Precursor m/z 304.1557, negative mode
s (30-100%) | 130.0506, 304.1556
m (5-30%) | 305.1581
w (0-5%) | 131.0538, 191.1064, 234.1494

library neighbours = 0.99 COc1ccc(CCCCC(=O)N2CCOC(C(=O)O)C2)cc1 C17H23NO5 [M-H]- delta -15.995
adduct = [M-H]-
neutral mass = 305.1627
formula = C17H23NO4
groups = carboxylic acid, amide, benzene ring, morpholine
smiles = CCc1ccc(C(C)CC(=O)N2CCOC(C(=O)O)C2)cc1
name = 4-[3-(4-ethylphenyl)butanoyl]morpholine-2-carboxylic acid
instrument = Bruker timsTOF Pro 2
collision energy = 20 eV
ccs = 178.0
